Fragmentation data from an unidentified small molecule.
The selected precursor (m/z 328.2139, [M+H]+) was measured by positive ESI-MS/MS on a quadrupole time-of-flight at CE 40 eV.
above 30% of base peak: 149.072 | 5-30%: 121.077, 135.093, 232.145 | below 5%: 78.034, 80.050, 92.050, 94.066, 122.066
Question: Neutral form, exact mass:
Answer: 327.2059
Question: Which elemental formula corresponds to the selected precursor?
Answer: C18H26N5O+
Question: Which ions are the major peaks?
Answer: 232.145 C13H18N3O+, 149.072 C8H9N2O+, 135.093 C8H11N2+, 121.077 C7H9N2+, 78.034 C5H4N+
Question: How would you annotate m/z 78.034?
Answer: C5H4N+
Question: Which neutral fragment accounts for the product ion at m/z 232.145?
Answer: C5H8N2
Question: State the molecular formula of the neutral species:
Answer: C18H25N5O
Question: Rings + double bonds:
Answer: 9
Question: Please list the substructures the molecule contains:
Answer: amide, aniline nitrogen, pyridine, pyrrolidine, pyrazole
Question: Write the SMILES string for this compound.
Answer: CN(C)c1ncccc1C(=O)N1CCCC1Cn1nc(C)cc1C
